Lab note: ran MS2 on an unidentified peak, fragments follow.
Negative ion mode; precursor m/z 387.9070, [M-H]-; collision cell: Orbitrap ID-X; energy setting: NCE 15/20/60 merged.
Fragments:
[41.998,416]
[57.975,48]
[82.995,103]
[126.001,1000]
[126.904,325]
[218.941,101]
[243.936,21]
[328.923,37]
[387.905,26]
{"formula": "C11H8IN3OS2", "smiles": "O=C(NC(=S)Nc1ccc(I)cn1)c1cccs1"}
